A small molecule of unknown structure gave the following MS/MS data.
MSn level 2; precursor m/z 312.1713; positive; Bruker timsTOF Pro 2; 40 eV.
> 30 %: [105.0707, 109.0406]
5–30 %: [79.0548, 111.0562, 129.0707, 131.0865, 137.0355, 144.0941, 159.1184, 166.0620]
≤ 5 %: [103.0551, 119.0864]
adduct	[M+H]+
neutral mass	311.1634
precursor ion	C18H22N3O2+
fragments	166.0620 C7H8N3O2+; 159.1184 C12H15+; 144.0941 C11H12+; 137.0355 C6H5N2O2+; 131.0865 C10H11+; 111.0562 C5H7N2O+; 109.0406 C5H5N2O+; 105.0707 C8H9+
formula	C18H21N3O2
rdbe	10
name	2-methoxy-4-{2-[(4-methylphenyl)methyl]pyrrolidine-1-carbonyl}pyrimidine
smiles	C1(Cc2ccc(C)cc2)CCCN1C(=O)c1ccnc(OC)n1
